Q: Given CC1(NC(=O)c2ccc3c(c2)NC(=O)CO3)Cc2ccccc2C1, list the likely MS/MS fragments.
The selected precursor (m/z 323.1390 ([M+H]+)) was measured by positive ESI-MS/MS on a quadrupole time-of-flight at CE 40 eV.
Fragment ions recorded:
Peak	mz	I(rel)
1	91.055	23
2	92.050	2
3	94.066	23
4	95.050	4
5	103.054	3
6	115.056	6
7	116.062	4
8	120.044	2
9	122.061	30
10	129.070	4
11	131.086	100
12	148.040	5
13	150.056	96
14	176.035	38
15	193.061	15
